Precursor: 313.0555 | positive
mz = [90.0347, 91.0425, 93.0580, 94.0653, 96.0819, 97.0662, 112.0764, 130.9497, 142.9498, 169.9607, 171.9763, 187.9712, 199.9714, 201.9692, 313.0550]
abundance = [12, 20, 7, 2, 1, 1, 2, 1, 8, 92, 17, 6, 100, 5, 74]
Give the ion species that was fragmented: [M+H]+
Determine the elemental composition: C13H17BrN2O2
Assign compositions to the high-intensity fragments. 199.9714 C7H7BrNO+; 187.9712 C6H7BrNO+; 171.9763 C6H7BrN+; 169.9607 C6H5BrN+; 93.0580 C6H7N+; 91.0425 C6H5N+; 90.0347 C6H4N+
Identify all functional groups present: alcohol, methoxy, tertiary amine, pyridine, piperidine, pyrrolidine, aryl bromide
Resolved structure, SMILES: COc1ncc(Br)cc1CN1CC2C(CO)C2C1
Instrument: Bruker timsTOF Pro 2
CE: 20/40/60 eV combined
CCS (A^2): 164.0
